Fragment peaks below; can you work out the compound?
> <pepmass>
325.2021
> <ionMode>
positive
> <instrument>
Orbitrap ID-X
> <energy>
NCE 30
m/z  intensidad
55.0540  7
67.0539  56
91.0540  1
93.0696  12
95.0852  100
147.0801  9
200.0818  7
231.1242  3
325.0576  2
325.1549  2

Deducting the [M+H]+ adduct from the precursor gives 325.2021 - 1.0073 = 324.1948 Da.
Searched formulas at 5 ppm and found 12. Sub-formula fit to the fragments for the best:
C19H24N4O -0.6 ppm, 100%
C9H22F2N10O +0.7 ppm, 99%
C19H32S2 +0.9 ppm, 92%
C18H28O5 +3.5 ppm, 95%
C16H25FN4O2 -4.1 ppm, 95%
Best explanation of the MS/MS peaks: C19H24N4O (-0.6 ppm, RDBE 10).
Annotated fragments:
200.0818 C11H10N3O+, loss of C8H15N
95.0852 C7H11+, loss of C12H14N4O
93.0696 C7H9+, loss of C12H16N4O
67.0539 C5H7+, loss of C14H18N4O
55.0540 C4H7+, loss of C15H18N4O
Bond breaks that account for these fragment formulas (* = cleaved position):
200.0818 *C(=O)Nc1nn(-c2ccccc2)cc1C
95.0852 *C(C1CC1)C1CC1
93.0696 *C(C1CC1)C1CC1
ID: Cc1cn(-c2ccccc2)nc1NC(=O)N(C)C(C1CC1)C1CC1  FORMULA: C19H24N4O
